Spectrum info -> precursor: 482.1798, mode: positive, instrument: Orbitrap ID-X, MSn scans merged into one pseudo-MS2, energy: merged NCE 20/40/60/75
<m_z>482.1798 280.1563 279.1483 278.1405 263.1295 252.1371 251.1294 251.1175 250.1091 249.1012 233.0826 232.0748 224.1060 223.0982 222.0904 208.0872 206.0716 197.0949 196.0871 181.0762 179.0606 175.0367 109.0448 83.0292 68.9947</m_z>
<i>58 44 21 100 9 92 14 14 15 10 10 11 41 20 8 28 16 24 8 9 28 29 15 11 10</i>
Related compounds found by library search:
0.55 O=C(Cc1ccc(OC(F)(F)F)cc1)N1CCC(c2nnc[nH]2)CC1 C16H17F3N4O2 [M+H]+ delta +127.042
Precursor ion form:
[M+H]+
Candidate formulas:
C25H22F3N5O2 (-0.1 ppm), C14H31Cl2F2N9OS (+1.6 ppm), C17H34F2NO8PS (+3.0 ppm); 135 CHNOPSFCl formulas within 5 ppm
Neutral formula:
C25H22F3N5O2
Identify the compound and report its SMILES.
CCn1cc(-c2ccc3c(c2)CCN3C(=O)Cc2cccc(OC(F)(F)F)c2)c2c(N)ncnc21
Proposed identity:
RIPK1-IN-7
